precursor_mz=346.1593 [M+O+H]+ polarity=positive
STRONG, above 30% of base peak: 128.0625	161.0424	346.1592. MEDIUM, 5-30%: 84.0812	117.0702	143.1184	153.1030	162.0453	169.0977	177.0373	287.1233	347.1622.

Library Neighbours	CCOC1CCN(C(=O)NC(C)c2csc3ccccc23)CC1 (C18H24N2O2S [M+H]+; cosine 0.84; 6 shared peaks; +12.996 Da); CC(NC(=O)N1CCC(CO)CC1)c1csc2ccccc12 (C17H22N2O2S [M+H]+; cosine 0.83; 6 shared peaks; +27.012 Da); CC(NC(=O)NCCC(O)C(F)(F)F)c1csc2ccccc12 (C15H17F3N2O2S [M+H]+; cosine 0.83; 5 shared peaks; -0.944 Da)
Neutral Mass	329.1562
Candidate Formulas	C18H23N3OS (+2.8 ppm), C12H25F2N3O3S (-4.1 ppm), C10H19F4N7O (-4.9 ppm); 40 CHNOPSFCl formulas within 10 ppm
Formula	C18H23N3OS
Precursor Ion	C18H24N3O2S+
Smiles	CC(NC(=O)NCC1=CCN(C)CC1)c1cc2ccccc2s1
Instrument	Bruker timsTOF Pro 2
Collision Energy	20/40/60 eV combined
Ccs	174.4
